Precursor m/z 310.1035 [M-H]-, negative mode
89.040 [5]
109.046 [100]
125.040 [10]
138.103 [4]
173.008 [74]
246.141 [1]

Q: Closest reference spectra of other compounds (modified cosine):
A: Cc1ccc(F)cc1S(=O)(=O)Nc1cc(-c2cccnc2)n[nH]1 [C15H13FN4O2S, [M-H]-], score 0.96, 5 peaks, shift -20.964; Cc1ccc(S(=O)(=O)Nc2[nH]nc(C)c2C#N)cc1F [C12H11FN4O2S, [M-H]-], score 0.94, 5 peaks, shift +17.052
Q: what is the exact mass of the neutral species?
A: 311.1104
Q: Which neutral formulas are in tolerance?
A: C14H18FN3O2S (+1.3 ppm), C11H16F3N3O4 (+4.8 ppm), C7H18F4N5O2P (-8.5 ppm), C11H22FN3O2S2 (-9.5 ppm); 39 CHNOPSFCl formulas within 10 ppm
Q: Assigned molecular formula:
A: C14H18FN3O2S
Q: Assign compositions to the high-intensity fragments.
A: 173.008 C7H6FO2S-; 138.103 C7H12N3-; 109.046 C7H6F-; 89.040 C7H5-
Q: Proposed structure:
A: CCCCc1cc(NS(=O)(=O)c2cc(C)cc(F)c2)[nH]n1
Q: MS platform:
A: Bruker timsTOF Pro 2
Q: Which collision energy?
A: 40 eV
Q: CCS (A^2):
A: 172.9
